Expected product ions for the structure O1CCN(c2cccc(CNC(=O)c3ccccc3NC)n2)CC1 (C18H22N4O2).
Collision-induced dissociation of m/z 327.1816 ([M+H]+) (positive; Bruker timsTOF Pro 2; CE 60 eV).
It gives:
- DOMINANT (> 30 %): 77.0391 [C6H5+] / 79.0549 [C6H7+] / 91.0549 [C7H7+] / 106.0660 [C7H8N+] / 116.0504 [C8H6N+] / 134.0611 [C8H8NO+]
- INTERMEDIATE (5–30 %): 89.0388 [C7H5+] / 104.0497 [C7H6N+] / 105.0340 [C7H5O+] / 132.0453 [C8H6NO+]
- MINOR (≤ 5 %): 107.0494 [C7H7O+] / 177.1020 [C10H13N2O+]
CCS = 178.3
